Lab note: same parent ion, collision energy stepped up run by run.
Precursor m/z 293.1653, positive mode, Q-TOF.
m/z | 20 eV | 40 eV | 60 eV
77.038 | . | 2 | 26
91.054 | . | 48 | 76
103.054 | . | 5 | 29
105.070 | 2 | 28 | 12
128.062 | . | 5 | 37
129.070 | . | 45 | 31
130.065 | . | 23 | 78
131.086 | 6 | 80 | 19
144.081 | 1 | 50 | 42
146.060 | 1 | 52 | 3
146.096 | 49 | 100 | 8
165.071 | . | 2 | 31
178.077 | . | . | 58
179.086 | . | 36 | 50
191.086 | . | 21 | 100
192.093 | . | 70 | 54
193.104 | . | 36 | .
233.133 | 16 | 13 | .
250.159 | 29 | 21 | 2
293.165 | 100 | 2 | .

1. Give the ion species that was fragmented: [M+H-H2O]+
2. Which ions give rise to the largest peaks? 146.096 C10H12N+; 146.060 C9H8NO+; 144.081 C10H10N+; 131.086 C10H11+; 130.065 C9H8N+; 129.070 C10H9+; 128.062 C10H8+; 105.070 C8H9+
3. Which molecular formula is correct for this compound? C19H22N2O2
4. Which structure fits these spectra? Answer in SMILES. c12ccccc1CN(C(=O)NCc1cccc(CO)c1)C(C)C2
